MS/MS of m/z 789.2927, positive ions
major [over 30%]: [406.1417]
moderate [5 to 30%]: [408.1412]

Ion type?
[2M+Na]+
Q: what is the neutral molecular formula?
C17H25N3O5S
Which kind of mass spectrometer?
Bruker timsTOF Pro 2
CE:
40 eV
CCS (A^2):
269.1
